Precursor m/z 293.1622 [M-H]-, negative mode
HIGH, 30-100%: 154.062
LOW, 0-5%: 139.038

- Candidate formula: C14H22N4O3
- Precursor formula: C14H21N4O3-
- Which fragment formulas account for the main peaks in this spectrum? 154.062 C6H8N3O2-
- Which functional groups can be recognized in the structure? ester, methoxy, urea, pyrazole
- Suggested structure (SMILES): COC(=O)c1cc(NC(=O)NCC2(C(C)C)CC2)n(C)n1
- Instrument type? Orbitrap ID-X
- CE: NCE 30%
